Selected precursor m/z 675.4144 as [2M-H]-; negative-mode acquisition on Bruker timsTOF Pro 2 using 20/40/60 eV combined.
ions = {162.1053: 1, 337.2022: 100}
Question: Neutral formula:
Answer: C20H26N4O
Question: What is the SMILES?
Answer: CCCc1ccc(C(=O)N2CCC(c3n[nH]c(C4CC4)n3)CC2)cc1
